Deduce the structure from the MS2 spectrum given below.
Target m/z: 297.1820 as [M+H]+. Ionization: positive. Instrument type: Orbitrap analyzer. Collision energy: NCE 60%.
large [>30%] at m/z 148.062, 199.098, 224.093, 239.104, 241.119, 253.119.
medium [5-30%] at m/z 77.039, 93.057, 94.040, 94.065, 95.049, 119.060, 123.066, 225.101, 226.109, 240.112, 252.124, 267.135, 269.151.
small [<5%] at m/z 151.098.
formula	C16H20N6
smiles	CCN(CC)c1nc(Nc2ccccc2)c2cnn(C)c2n1
